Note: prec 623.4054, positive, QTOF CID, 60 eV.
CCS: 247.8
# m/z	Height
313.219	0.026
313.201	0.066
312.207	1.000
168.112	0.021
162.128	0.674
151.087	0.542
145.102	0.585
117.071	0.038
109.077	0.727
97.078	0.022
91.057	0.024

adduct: [2M+H]+
formula: C19H25N3O
smiles: Cc1n[nH]c(C)c1CCC(=O)N1CC(C)CC1c1ccccc1
name: 3-(3,5-dimethyl-1H-pyrazol-4-yl)-1-(4-methyl-2-phenylpyrrolidin-1-yl)propan-1-one
